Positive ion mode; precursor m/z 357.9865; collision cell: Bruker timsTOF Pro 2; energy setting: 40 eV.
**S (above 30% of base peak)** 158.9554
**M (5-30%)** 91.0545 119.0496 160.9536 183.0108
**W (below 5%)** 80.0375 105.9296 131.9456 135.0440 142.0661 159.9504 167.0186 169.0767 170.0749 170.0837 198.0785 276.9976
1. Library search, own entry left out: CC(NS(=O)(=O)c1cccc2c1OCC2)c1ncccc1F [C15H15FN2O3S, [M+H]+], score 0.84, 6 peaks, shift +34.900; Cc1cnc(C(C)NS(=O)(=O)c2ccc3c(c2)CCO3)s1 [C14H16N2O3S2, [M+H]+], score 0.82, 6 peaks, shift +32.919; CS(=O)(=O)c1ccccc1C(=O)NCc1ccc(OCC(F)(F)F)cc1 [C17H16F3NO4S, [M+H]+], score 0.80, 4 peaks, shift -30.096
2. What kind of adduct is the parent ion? [M+H]+
3. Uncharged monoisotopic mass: 356.9783
4. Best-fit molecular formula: C12H12BrN3O3S
5. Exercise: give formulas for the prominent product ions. 158.9554 C4H4BrN2+, 119.0496 C8H7O+, 91.0545 C7H7+
6. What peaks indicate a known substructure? 91.0545 = benzyl/tropylium
7. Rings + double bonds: 8
8. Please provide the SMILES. O=S(=O)(NCc1[nH]ncc1Br)c1cccc2c1OCC2
